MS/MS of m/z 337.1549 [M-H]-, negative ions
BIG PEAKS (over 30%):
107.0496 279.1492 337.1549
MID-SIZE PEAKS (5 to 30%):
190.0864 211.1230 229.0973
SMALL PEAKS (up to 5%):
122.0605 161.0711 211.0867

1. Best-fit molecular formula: C20H22N2O3
2. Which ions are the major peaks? 279.1492 C18H19N2O-; 229.0973 C13H13N2O2-; 211.1230 C14H15N2-; 161.0711 C9H9N2O-; 107.0496 C7H7O-
3. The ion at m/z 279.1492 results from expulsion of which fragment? C2H2O2
4. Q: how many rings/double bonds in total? 11
5. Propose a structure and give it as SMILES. Cc1ccc(NC(=O)COc2ccccc2C)cc1NC(=O)C1CC1
6. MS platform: Orbitrap ID-X
7. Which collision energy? stepped or merged NCE 20/30/60
